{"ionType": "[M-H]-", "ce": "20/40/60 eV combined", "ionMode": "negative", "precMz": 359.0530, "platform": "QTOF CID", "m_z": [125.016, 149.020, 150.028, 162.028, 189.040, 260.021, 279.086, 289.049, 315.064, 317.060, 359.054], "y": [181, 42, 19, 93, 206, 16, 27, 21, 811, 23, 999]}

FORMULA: C14H12ClF3N4O2
SMILES: O=C(O)c1ccc(Cl)c(CN2CCn3c(nnc3C(F)(F)F)C2)c1
